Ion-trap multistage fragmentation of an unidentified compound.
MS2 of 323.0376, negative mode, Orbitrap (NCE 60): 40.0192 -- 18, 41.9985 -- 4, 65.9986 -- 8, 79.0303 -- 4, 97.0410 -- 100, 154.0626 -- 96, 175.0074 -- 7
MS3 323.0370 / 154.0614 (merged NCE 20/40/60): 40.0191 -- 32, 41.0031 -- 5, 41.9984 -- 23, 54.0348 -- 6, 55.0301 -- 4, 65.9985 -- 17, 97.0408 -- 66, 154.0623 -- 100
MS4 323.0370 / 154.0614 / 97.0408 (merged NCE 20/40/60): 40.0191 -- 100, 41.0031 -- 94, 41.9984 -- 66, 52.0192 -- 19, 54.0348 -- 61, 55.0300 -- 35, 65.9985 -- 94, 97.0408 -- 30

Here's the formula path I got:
C13H12ClN4O2S-, minus C7H4ClNS gives C6H8N3O2-, minus C2H3NO gives C4H5N2O-
{"adduct": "[M-H]-", "formula": "C13H13ClN4O2S", "smiles": "c1(Cl)ccc(NC(=S)Nc2cc(=O)n(C)c(=O)n2C)cc1", "name": "N-(4-chlorophenyl)-N'-(1,3-dimethyl-2,6-dioxo-1,2,3,6-tetrahydro-4-pyrimidinyl)thiourea"}
